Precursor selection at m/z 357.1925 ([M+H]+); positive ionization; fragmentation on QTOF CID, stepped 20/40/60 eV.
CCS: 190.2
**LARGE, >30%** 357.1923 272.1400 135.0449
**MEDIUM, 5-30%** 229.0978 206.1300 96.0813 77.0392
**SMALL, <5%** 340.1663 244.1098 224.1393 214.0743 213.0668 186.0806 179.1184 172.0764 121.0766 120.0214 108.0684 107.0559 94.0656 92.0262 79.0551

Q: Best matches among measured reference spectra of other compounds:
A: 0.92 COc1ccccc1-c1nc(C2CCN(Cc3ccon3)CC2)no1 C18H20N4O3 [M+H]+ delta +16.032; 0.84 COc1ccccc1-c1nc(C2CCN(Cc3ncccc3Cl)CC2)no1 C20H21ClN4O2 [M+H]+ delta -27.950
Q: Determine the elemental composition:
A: C19H24N4O3
Q: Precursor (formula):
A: C19H25N4O3+
Q: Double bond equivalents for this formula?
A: 10
Q: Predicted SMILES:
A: C=CCNC(=O)CN1CCC(c2noc(-c3ccccc3OC)n2)CC1
